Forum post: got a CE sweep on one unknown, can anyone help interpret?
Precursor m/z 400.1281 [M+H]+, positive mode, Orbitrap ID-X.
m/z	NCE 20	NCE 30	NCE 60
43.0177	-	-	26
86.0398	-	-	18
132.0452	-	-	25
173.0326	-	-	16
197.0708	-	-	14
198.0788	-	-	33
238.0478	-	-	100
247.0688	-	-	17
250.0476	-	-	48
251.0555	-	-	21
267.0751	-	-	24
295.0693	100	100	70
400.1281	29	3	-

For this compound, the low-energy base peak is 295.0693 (C14H10F3N2O2+) and the high-energy base peak is 238.0478 (C12H7F3NO+).
Annotate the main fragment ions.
295.0693 C14H10F3N2O2+; 251.0555 C13H8F3NO+; 250.0476 C13H7F3NO+; 238.0478 C12H7F3NO+; 198.0788 C12H10N2O+; 197.0708 C12H9N2O+; 173.0326 C7H4F3N2+; 132.0452 C5H7FNO2+
Composition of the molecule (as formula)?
C18H17F4N3O3
What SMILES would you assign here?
C1(O)CN(C(=O)c2cccc(Oc3cc(CN)cc(C(F)(F)F)n3)c2)CC1F
